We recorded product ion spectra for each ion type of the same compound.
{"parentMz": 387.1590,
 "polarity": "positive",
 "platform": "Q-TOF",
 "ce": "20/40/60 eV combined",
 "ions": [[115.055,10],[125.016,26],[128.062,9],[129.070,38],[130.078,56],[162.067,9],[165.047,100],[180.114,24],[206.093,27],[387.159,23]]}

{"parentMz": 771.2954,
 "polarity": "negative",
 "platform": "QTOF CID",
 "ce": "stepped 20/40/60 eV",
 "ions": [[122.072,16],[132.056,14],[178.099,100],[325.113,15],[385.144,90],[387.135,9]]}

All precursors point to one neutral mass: 386.1517 from 387.1590 as [M+H]+, 386.1513 from 771.2954 as [2M-H]-.
1. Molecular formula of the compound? C20H23ClN4O2
2. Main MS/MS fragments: from the [M+H]+ precursor, 206.093 C10H12N3O2+; 165.047 C10H10Cl+; 130.078 C10H10+; 129.070 C10H9+; 125.016 C7H6Cl+
3. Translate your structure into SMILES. O=C(Nc1cccnc1N1CCOCC1)NC(c1ccc(Cl)cc1)C1CC1
